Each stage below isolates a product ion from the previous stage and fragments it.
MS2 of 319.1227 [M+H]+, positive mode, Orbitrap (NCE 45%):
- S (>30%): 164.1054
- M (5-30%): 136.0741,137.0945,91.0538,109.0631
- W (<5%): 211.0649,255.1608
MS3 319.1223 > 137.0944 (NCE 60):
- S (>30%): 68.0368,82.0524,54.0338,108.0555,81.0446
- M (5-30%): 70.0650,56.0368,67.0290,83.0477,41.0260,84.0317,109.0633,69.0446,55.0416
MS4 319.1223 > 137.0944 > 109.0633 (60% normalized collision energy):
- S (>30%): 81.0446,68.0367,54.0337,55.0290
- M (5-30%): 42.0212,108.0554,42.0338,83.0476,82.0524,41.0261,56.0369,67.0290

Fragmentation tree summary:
C15H19N4O2S+ -(C8H8NO2S)-> C7H11N3+ -(C2H4)-> C5H7N3+
FORMULA	C15H18N4O2S
SMILES	O=S(=O)(Cc1ccccc1)Nc1cnc(N2CCCC2)nc1
